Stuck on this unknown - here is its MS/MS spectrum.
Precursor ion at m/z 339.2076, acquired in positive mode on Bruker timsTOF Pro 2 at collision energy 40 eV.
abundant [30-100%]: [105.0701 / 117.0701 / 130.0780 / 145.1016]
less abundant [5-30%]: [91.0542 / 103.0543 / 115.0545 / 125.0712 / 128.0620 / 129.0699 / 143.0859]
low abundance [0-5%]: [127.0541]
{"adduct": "[M+H]+", "precursor_ion": "C21H27N2O2+", "formula": "C21H26N2O2", "smiles": "Cc1ccccc1C1CC(NCc2ccnc(OC3CCOC3)c2)C1"}
